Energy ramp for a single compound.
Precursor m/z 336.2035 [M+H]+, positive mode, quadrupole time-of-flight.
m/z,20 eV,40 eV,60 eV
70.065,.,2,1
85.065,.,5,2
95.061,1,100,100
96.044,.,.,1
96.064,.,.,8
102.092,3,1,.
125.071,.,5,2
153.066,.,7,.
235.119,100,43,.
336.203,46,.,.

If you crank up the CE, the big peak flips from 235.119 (C11H15N4O2+) to 95.061 (C5H7N2+).
Question: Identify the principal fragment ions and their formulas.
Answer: 235.119 C11H15N4O2+, 95.061 C5H7N2+
Question: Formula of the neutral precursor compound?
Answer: C16H25N5O3
Question: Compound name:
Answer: 2-(methoxymethyl)-N-{1-[(1-methyl-1H-imidazol-2-yl)methyl]-2-oxopiperidin-3-yl}azetidine-1-carboxamide
Question: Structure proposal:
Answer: COCC1CCN1C(=O)NC1CCCN(Cc2nccn2C)C1=O
